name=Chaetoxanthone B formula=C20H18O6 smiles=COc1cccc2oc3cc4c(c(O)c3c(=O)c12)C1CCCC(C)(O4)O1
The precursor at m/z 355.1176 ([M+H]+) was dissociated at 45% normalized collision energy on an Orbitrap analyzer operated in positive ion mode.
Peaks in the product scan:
71.049,2%; 254.058,3%; 256.037,3%; 259.061,3%; 269.081,7%; 271.061,43%; 281.046,4%; 282.053,62%; 285.077,11%; 297.076,100%
